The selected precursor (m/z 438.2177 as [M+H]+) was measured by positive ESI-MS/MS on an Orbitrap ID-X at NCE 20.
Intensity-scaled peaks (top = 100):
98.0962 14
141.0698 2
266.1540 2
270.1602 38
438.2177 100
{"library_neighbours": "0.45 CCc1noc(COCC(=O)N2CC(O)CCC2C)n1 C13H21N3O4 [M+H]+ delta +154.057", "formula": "C28H27N3O2", "smiles": "O=C(Cc1cccc2ccccc12)N1CCC(Cn2nc(-c3ccccc3)ccc2=O)CC1"}
